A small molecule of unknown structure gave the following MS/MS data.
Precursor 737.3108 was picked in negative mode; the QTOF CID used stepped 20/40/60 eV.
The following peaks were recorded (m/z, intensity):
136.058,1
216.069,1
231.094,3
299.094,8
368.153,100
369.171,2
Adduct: [2M-H]-
Neutral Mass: 369.1601
Fragments: 368.153 C19H19FN5O2-
Formula: C19H20FN5O2
Smiles: Cc1cc(C(=O)N2CCN(c3ccc(F)cc3)CC2)c2c(=O)[nH]n(C)c2n1
